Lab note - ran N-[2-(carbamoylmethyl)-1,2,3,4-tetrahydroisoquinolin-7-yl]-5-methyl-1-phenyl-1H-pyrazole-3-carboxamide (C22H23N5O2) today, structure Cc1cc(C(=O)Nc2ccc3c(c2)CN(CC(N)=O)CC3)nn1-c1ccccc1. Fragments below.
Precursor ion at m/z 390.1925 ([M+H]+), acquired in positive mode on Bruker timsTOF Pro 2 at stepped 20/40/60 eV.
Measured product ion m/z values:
mz,intensity
116.050,2
130.066,3
142.054,10
159.092,2
185.072,100
187.088,4
304.146,2
345.172,87
390.193,62
